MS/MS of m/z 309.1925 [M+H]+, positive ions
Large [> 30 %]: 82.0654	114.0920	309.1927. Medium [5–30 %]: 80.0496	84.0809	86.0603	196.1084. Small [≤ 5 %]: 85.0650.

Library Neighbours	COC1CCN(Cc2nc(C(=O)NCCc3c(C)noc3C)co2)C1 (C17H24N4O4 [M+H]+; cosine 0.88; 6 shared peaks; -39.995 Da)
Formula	C15H24N4O3
Precursor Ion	C15H25N4O3+
Name	ethyl 2-[(1-methoxypiperidin-4-yl)(methyl)amino]-4-methylpyrimidine-5-carboxylate
Smiles	CCOC(=O)c1cnc(N(C)C2CCN(OC)CC2)nc1C
Instrument	Bruker timsTOF Pro 2
Collision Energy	20 eV
Ccs	173.9
